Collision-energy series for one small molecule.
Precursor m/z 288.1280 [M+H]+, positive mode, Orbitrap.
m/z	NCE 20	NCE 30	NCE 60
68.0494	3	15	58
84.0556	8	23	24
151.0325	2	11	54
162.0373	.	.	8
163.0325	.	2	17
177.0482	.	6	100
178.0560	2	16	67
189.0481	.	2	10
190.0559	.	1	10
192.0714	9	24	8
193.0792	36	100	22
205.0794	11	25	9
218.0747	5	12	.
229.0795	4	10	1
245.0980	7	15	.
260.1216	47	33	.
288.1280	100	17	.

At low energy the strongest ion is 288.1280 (C14H18N5S+), but at high energy 177.0482 (C9H9N2S+) outgrows it.
{"formula": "C14H17N5S", "smiles": "CC(C)c1nc2ccc(NCc3cnnn3C)cc2s1"}
